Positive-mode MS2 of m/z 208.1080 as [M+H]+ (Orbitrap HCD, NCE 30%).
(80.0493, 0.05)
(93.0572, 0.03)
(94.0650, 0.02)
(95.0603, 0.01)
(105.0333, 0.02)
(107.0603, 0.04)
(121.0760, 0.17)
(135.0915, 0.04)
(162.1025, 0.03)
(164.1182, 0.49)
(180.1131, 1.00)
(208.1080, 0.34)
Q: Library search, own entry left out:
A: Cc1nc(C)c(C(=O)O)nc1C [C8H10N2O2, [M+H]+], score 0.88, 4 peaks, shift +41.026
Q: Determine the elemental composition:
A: C10H13N3O2
Q: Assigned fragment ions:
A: 180.1131 C9H14N3O+; 164.1182 C9H14N3+; 121.0760 C7H9N2+
Q: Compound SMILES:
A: O=C(O)c1cc(N2CCNCC2)ccn1
